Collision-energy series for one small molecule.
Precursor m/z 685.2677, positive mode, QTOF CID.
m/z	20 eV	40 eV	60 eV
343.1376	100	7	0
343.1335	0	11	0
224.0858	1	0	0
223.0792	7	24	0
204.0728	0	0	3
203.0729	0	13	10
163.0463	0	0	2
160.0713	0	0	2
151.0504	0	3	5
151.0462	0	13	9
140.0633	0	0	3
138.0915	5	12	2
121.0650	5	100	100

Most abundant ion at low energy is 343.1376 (C15H18F3N4O2+); at high energy it is 121.0650 (C8H9O+).
Which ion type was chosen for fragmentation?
[2M+H]+
What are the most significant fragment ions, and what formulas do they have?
343.1376 C15H18F3N4O2+, 223.0792 C10H9F2N4+, 138.0915 C8H12NO+, 121.0650 C8H9O+
Identify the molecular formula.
C15H17F3N4O2
Q: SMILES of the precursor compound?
Cn1cc(CNC(=O)NC2CCCc3occc32)c(C(F)(F)F)n1
